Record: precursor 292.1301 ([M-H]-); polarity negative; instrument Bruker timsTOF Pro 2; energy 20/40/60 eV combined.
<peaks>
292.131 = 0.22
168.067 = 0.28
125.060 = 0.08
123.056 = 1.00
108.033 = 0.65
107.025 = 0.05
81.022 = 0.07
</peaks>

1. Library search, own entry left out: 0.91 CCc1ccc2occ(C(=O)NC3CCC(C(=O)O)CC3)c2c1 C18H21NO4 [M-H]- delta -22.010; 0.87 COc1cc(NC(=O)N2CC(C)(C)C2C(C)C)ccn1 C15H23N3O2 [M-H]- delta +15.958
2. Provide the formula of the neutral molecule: C14H19N3O4
3. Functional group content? carboxylic acid; methoxy; urea; pyridine
4. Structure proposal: COc1cc(NC(=O)NC2CCC(C(=O)O)CC2)ccn1
